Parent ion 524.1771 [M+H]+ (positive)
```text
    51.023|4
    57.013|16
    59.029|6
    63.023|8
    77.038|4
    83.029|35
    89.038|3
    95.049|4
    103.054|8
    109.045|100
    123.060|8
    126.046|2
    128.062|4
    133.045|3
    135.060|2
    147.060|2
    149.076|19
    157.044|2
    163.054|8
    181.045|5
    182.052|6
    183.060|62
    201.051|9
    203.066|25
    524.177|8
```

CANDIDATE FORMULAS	C28H27ClF5NO (-0.6 ppm), C21H36Cl2N5O2PS (-1.2 ppm), C27H27FN3O5P (+4.9 ppm); 214 CHNOPSFCl formulas within 5 ppm
FORMULA	C28H27ClF5NO
FRAGMENTS	203.066 C13H9F2+; 201.051 C13H7F2+; 183.060 C13H8F+; 182.052 C13H7F+; 149.076 C10H10F+; 123.060 C8H8F+; 109.045 C7H6F+; 103.054 C8H7+
CLASS	Diphenylmethanes
SMILES	OC1(c2ccc(Cl)c(C(F)(F)F)c2)CCN(CCCC(c2ccc(F)cc2)c2ccc(F)cc2)CC1
NAME	Penfluridol
INSTRUMENT	Orbitrap ID-X, MSn scans merged into one pseudo-MS2
COLLISION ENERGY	merged NCE 20/40/60
